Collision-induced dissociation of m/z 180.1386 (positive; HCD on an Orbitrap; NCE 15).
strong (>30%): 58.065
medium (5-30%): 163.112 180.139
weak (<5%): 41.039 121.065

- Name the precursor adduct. [M+H]+
- Which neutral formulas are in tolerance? C11H17NO (+1.7 ppm), C8H18FNO2 (-4.7 ppm)
- What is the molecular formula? C11H17NO
- Which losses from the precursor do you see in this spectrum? H3N (ammonia) to 163.112
- What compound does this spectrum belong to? Mexiletine
- Predicted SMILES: Cc1cccc(C)c1OCC(C)N
